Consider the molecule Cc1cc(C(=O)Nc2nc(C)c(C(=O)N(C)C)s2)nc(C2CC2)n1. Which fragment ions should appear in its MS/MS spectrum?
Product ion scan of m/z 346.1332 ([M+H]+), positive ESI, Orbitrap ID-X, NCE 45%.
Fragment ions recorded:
mzs = { 68.049,69.070,70.065,72.044,133.076,135.091,141.012,212.049,220.054,273.081,301.076,346.133 };
intensities = { 7,23,26,52,100,49,7,6,9,14,18,6 };
ann = ["","","","C3H6NO+","C8H9N2+","C8H11N2+","C5H5N2OS+","C8H10N3O2S+","","C13H13N4OS+","C14H13N4O2S+","C16H20N5O2S+"]
